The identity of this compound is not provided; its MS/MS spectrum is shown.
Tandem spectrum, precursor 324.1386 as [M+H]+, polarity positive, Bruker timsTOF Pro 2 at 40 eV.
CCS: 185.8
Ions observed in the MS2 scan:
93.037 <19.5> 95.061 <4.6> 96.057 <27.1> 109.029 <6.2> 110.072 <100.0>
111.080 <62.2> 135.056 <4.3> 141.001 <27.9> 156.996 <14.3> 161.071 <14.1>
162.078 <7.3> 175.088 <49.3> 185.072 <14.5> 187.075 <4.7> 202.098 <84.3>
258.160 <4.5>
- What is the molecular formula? C15H21N3O3S
- Candidate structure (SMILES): O=S(=O)(Nc1[nH]nc(C)c1C)c1ccc(OCC(C)C)cc1
